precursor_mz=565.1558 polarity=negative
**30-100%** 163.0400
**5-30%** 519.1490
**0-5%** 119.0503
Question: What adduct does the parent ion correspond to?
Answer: [M+HCOO]-
Question: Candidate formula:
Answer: C25H28O12
Question: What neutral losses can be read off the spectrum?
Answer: CH2O2 (formic acid from the adduct) to 519.1490
Question: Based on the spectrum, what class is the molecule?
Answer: Phenylpropanoids and polyketides > Tannins > Hydrolyzable tannins
Question: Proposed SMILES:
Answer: COc1cc(C(=O)OCC2OC(Oc3ccccc3C=CC(=O)O)C(O)C(O)C2O)cc(OC)c1OC
Question: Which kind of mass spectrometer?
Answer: Orbitrap ID-X
Question: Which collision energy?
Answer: NCE 15%
